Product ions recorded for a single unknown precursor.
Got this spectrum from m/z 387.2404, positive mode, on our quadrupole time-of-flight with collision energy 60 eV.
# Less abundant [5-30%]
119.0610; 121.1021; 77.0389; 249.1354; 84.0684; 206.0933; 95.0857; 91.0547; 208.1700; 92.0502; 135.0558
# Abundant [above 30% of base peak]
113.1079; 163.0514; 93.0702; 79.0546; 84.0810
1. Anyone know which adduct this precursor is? [M+H]+
2. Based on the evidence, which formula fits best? C21H30N4O3
3. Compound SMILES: C1CN(C(=O)CCC2CCCCC2)CCN1CCn1c(=O)oc2cccnc21
4. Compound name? 3-{2-[4-(3-cyclohexylpropanoyl)piperazin-1-yl]ethyl}-2H,3H-[1,3]oxazolo[4,5-b]pyridin-2-one
